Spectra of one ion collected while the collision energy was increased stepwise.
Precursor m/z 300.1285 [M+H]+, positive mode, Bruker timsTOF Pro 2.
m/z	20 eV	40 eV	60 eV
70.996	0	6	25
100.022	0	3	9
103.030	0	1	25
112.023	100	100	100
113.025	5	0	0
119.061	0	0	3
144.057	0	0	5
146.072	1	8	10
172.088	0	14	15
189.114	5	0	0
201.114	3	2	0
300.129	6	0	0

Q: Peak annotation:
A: 172.088 C10H10N3+, 146.072 C8H8N3+, 112.023 C5H6NS+, 103.030 C6H3N2+
Q: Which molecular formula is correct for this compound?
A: C15H17N5S
Q: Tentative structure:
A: C1CN(Cc2cnc(C)s2)CCN1c1ccc(C#N)cn1
Q: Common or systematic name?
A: 6-{4-[(2-methyl-1,3-thiazol-5-yl)methyl]piperazin-1-yl}pyridine-3-carbonitrile
